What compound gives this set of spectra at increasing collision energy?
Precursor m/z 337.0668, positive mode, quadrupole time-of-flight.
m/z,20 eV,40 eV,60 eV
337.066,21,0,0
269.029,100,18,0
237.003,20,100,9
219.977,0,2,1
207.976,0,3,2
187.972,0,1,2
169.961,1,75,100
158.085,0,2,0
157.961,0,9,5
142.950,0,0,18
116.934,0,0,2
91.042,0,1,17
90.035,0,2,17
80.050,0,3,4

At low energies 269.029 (C11H14BrN2O+) dominates the spectrum; 169.961 (C6H5BrN+) does so at high energies.
{"adduct": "[M+H]+", "fragments": "269.029 C11H14BrN2O+; 237.003 C10H10BrN2+; 169.961 C6H5BrN+; 91.042 C6H5N+; 90.035 C6H4N+", "formula": "C14H17BrN4O", "smiles": "COC1CC(c2ncc[nH]2)N(Cc2ccc(Br)cn2)C1"}
